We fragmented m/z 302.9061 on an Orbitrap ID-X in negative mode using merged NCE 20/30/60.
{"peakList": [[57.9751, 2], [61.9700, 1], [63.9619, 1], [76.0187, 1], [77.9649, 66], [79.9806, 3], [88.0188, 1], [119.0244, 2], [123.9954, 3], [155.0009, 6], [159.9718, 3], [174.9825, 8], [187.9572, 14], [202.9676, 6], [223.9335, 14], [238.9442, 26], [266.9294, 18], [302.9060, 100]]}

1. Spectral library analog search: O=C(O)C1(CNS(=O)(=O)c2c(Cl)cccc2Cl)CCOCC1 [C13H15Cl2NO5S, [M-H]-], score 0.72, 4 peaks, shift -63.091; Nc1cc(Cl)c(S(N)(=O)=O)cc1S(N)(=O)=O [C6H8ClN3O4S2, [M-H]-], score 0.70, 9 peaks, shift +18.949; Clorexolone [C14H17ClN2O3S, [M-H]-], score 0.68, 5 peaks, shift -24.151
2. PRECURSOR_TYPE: [M-H]-
3. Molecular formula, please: C6H6Cl2N2O4S2
4. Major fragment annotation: 266.9294 C6H4ClN2O4S2-; 223.9335 C6H4Cl2NO2S-; 187.9572 C6H3ClNO2S-; 77.9649 NO2S-
5. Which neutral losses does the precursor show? ClH (hydrogen chloride) to 266.9294
6. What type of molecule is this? Benzenesulfonamides
7. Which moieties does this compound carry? sulfonamide; benzene ring; aryl chloride
8. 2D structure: NS(=O)(=O)c1cc(Cl)c(Cl)c(S(N)(=O)=O)c1
9. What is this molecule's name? dichlorphenamide
